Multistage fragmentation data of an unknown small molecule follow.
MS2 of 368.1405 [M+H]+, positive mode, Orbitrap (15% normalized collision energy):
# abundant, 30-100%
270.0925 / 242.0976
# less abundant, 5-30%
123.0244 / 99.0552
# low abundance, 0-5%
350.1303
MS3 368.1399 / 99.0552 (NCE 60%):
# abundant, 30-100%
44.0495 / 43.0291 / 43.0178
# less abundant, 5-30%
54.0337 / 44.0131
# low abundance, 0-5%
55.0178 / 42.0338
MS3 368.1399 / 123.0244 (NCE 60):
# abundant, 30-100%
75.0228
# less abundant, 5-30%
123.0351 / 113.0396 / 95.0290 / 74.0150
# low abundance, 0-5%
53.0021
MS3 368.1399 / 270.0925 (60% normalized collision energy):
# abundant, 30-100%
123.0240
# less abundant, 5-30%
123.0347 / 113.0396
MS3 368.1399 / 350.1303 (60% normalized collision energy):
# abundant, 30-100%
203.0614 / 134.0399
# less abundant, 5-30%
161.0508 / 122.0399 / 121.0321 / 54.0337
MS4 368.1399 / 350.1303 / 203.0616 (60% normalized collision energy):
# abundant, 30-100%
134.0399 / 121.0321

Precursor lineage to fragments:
C20H19FN3O3+, minus C16H12FNO2 gives C4H7N2O+
C20H19FN3O3+, minus C13H15N3O2 gives C7H4FO+
C20H19FN3O3+, minus C4H6N2O gives C16H13FNO2+
C20H19FN3O3+, minus H2O gives C20H17FN3O2+
Formula: C20H18FN3O3
Smiles: Cc1cc(NC(=O)C(Cc2ccccc2)NC(=O)c2ccc(F)cc2)no1
